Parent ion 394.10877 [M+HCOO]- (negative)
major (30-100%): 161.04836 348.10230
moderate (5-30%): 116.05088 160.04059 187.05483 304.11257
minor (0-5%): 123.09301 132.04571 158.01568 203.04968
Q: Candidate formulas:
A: C12H22ClF2NO6 (+0.6 ppm), C14H24NO5PS (-2.0 ppm), C16H19N3O4S (+2.7 ppm), C12H23F3NO3PS (+5.0 ppm); 44 CHNOPSFCl formulas within 5 ppm
Q: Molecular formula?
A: C16H19N3O4S
Q: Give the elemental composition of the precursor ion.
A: C17H20N3O6S-
Q: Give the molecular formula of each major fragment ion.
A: 348.10230 C16H18N3O4S-; 304.11257 C15H18N3O2S-; 187.05483 C7H11N2O2S-; 161.04836 C9H7NO2-; 160.04059 C9H6NO2-; 158.01568 C5H6N2O2S-; 116.05088 C8H6N-
Q: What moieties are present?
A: carboxylic acid; aniline nitrogen; sulfonamide; benzene ring; pyrazole
Q: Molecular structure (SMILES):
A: CCn1nc(C)c(S(=O)(=O)N2CCc3cc(C(=O)O)ccc32)c1C
Q: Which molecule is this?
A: 1-[(1-ethyl-3,5-dimethyl-1H-pyrazol-4-yl)sulfonyl]-2,3-dihydro-1H-indole-5-carboxylic acid
Q: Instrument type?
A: Orbitrap ID-X, MSn scans merged into one pseudo-MS2
Q: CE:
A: stepped or merged NCE 15/20/40/60
